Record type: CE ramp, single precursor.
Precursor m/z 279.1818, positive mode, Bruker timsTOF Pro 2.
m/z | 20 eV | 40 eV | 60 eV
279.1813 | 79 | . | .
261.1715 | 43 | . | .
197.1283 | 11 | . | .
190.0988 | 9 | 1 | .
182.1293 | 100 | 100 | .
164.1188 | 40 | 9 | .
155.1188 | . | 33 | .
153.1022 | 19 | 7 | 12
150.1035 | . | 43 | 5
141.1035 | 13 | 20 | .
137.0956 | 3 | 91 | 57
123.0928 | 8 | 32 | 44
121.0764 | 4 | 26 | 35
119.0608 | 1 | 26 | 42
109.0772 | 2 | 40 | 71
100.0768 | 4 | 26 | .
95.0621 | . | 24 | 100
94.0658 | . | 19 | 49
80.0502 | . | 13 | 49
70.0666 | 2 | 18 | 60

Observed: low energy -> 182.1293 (C9H16N3O+) base peak; high energy -> 95.0621 (C5H7N2+) base peak.
Precursor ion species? [M+H]+
Major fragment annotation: 261.1715 C14H21N4O+, 197.1283 C10H17N2O2+, 182.1293 C9H16N3O+, 164.1188 C9H14N3+, 155.1188 C8H15N2O+, 153.1022 C8H13N2O+, 150.1035 C8H12N3+, 141.1035 C7H13N2O+
Molecular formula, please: C14H22N4O2
Elucidated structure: Cn1cc(C2(C)CN(C(=O)CNC3CC3)CCO2)cn1
